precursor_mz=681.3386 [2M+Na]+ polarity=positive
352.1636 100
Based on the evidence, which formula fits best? C18H23N3O3. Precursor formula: C36H46N6NaO6+. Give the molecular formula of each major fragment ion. 352.1636 C18H23N3NaO3+. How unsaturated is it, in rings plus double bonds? 9. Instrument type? Bruker timsTOF Pro 2. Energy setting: 40 eV. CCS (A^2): 260.1.
